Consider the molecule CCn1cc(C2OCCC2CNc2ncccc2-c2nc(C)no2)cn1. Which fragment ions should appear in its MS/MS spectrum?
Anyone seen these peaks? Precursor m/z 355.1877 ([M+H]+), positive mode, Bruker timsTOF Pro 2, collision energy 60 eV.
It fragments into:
77.039	4
78.034	60	C5H4N+
81.045	8	C4H5N2+
93.045	22	C5H5N2+
94.066	11	C6H8N+
106.029	100	C6H4NO+
109.077	9	C6H9N2+
119.061	6	C7H7N2+
120.058	6
121.040	8	C6H5N2O+
121.077	11	C7H9N2+
132.056	6	C7H6N3+
133.040	42	C7H5N2O+
133.076	4	C8H9N2+
136.100	3	C8H12N2+
137.108	7	C8H13N2+
148.051	21	C7H6N3O+
149.108	5	C9H13N2+
167.118	9	C9H15N2O+
189.077	4	C9H9N4O+
CCS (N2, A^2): 188.2
